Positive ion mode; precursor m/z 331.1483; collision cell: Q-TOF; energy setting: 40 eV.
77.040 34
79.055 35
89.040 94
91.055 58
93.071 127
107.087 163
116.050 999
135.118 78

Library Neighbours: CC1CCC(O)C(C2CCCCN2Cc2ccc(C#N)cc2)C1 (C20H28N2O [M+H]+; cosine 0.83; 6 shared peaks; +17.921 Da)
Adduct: [M+H]+
Candidate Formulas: C13H17F3N6O (-1.7 ppm), C15H20F6O (-2.5 ppm), C18H22N2O2S (+2.5 ppm), C14H22N2O7 (-5.1 ppm), C10H21ClF2N6O2 (+8.4 ppm); 60 CHNOPSFCl formulas within 10 ppm
Formula: C18H22N2O2S
Diagnostic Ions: 91.055 = benzyl/tropylium, 77.040 = phenyl
Rdbe: 9
Smiles: CC1(C)C2CCC13CS(=O)(=O)N(Cc1cccc(C#N)c1)C3C2
